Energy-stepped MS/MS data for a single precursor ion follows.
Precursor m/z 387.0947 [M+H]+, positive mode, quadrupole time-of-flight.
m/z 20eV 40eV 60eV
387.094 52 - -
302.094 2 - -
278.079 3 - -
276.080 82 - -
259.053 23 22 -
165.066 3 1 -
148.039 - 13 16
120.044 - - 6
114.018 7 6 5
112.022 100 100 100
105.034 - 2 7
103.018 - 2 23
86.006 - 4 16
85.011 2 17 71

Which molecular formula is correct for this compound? C18H18N4O2S2
Structure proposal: CC(NC(=O)c1ccc(C(=O)NC(C)c2cncs2)cc1)c1cncs1
